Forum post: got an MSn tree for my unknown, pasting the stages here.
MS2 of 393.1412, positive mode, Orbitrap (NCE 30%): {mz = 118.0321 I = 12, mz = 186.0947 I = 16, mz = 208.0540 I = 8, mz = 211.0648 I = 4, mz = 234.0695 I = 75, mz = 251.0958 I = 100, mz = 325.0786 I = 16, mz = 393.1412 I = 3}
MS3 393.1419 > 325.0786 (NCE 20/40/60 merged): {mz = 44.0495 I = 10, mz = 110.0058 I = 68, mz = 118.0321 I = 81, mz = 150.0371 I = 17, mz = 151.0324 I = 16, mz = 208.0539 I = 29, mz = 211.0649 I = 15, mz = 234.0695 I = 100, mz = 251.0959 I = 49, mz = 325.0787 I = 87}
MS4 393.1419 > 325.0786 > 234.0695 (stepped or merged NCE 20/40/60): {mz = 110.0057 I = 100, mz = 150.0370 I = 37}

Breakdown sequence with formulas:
C18H25N4O2S2+ -(C5H8)-> C13H17N4O2S2+ -(C2H5NOS)-> C11H12N3OS+
Question: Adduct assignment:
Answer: [M+H]+
Question: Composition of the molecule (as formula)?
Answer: C18H24N4O2S2
Question: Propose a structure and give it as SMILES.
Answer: O=C(CSC1CCCC1)NCCn1nc(-c2cccs2)n(C2CC2)c1=O
